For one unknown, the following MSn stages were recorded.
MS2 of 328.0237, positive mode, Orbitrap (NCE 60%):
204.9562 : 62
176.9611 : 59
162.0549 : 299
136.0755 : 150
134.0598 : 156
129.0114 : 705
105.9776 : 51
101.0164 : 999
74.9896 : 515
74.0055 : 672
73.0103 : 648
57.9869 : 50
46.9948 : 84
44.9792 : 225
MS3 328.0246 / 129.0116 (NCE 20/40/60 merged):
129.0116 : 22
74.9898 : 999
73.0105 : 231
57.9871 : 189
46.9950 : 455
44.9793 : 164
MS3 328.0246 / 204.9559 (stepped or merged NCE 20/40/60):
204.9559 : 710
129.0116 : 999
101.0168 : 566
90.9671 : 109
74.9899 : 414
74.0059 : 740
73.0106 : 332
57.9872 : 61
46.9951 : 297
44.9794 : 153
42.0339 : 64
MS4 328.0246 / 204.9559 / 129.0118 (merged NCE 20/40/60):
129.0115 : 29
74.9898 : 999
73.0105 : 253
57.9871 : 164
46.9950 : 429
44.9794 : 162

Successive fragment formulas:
C12H14N3O2S3+, minus C7H9NO gives C5H5N2OS3+
Q: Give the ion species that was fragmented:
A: [M+H]+
Q: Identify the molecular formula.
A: C12H13N3O2S3
Q: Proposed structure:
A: COc1ccc(NC(=O)CSc2nnc(SC)s2)cc1
